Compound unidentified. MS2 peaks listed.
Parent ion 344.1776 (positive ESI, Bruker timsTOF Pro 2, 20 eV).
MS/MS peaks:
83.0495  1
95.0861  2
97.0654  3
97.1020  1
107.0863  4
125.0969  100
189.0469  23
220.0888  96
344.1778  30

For [M+H]+ the neutral molecule weighs 344.1776 - 1.0073 = 343.1703.
Formula: C19H22FN3O2, +2.1 ppm, RDBE 10 (one of 46 candidates at 10 ppm).
Product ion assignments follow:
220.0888 C11H11FN3O+, loss of C8H12O
189.0469 C10H6FN2O+, loss of C9H17NO
125.0969 C8H13O+, loss of C11H10FN3O
97.0654 C6H9O+, loss of C13H14FN3O
This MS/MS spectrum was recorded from CN(C(=O)c1ccn(-c2ccc(F)cc2)n1)C1C2CCOC2C1(C)C, which has the formula C19H22FN3O2.
